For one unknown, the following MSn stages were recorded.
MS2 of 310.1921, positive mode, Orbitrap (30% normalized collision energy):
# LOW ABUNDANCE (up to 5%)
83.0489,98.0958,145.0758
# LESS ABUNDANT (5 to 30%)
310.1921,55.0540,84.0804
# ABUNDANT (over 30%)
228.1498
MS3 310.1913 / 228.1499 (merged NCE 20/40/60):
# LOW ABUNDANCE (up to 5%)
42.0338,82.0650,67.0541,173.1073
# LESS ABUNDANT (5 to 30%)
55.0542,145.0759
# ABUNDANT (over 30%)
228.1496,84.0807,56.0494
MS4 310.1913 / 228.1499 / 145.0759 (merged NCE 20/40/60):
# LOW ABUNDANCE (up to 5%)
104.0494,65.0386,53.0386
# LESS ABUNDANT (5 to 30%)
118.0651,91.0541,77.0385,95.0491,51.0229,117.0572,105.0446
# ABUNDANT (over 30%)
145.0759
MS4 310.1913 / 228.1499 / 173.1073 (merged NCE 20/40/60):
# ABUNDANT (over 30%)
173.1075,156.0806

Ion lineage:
C19H24N3O+, minus C5H6O gives C14H18N3+, minus C5H9N gives C9H9N2+
C19H24N3O+, minus C5H6O gives C14H18N3+, minus C3H5N gives C11H13N2+
{"adduct": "[M+H]+", "formula": "C19H23N3O", "smiles": "O=C(C1CCC1)N1CCC(c2cnn(-c3ccccc3)c2)CC1", "name": "1-CYCLOBUTANECARBONYL-4-(1-PHENYL-1H-PYRAZOL-4-YL)PIPERIDINE"}
